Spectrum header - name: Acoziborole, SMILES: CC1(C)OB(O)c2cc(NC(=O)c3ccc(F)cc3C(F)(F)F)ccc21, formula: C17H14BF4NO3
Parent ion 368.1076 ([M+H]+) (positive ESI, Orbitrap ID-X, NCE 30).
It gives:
59.049:12 135.080:66 191.011:30 290.060:9 324.101:100 325.103:8 348.101:17
